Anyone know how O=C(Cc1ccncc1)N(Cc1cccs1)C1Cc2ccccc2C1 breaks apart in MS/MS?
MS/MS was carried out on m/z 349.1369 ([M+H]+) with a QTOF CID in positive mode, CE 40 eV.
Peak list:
strong (over 30%): 93.0577; 97.0113 | medium (5 to 30%): 120.0450 | weak (up to 5%): 92.0496; 190.0687
CCS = 189.5
